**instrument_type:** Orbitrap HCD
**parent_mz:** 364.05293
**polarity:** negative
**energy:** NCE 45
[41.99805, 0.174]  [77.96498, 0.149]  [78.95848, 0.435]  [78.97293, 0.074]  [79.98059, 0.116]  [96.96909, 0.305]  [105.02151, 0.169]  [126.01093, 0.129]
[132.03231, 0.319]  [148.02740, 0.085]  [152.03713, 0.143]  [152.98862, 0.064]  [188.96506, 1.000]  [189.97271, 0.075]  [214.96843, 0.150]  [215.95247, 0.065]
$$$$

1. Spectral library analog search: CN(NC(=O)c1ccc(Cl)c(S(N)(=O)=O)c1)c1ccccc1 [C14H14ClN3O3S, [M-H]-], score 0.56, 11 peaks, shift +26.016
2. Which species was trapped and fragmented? [M-H]-
3. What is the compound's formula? C16H16ClN3O3S
4. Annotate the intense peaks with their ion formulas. 214.96843 C7H4ClN2O2S-; 126.01093 C6H5ClN-; 79.98059 H2NO2S-; 77.96498 NO2S-; 41.99805 CNO-
5. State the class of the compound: Benzenoids > Benzene and substituted derivatives > Benzenesulfonamides
6. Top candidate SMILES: CC1Cc2ccccc2N1NC(=O)c1ccc(Cl)c(S(N)(=O)=O)c1
7. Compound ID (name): Indapamide
